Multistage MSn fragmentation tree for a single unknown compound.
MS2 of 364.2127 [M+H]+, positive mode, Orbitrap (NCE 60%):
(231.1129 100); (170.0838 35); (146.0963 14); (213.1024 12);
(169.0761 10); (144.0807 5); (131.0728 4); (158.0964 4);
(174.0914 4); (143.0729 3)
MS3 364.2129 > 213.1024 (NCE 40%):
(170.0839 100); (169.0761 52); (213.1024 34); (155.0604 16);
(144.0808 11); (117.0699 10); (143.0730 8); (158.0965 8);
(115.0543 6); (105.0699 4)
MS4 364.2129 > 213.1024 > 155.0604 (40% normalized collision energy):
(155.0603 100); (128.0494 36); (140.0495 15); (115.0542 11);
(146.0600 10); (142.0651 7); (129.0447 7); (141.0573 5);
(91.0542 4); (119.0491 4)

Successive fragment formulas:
C21H26N5O+ -(C8H13N3)-> C13H13N2O+ -(C3H6O)-> C10H7N2+
Question: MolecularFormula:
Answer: C21H25N5O
Question: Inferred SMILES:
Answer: Cc1cc(C)cc(-n2nc(C(=O)N3CCCCC3c3cn[nH]c3)cc2C)c1
